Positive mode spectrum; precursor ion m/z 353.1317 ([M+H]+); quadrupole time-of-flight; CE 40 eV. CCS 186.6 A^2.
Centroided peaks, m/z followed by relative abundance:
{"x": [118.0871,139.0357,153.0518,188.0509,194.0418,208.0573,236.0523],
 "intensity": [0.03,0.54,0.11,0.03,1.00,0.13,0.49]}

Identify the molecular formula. C17H18F2N2O4
Substructure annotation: amide, benzene ring, aryl fluoride
Inferred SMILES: c1(CCC(=O)NCC2COCCO2)ncc(-c2c(F)cccc2F)o1
